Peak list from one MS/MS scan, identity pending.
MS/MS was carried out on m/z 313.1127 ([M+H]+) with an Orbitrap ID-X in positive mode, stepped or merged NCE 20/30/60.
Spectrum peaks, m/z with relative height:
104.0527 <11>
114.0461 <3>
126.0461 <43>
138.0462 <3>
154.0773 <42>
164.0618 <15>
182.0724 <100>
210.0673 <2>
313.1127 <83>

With [M+H]+ as the ion type, we get M = 313.1127 - 1.0073 = 312.1054.
23 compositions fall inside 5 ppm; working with C13H17FN4O2S (-0.6 ppm; RDBE 7).
The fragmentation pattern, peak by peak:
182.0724 C8H9FN3O+, loss of C5H9NOS
164.0618 C8H7FN3+, loss of C5H11NO2S
154.0773 C7H9FN3+, loss of C6H9NO2S
126.0461 C5H5FN3+, loss of C8H13NO2S
104.0527 C4H10NS+, loss of C9H8FN3O2
Observed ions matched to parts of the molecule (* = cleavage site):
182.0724 *C1CN(c2ncc(F)cn2)CCO1
154.0773 *CCN(C*)c1ncc(F)cn1
104.0527 *N1CCSCC1
Confirmed: n1cc(F)cnc1N1CCOC(C(=O)N2CCSCC2)C1 (C13H17FN4O2S).
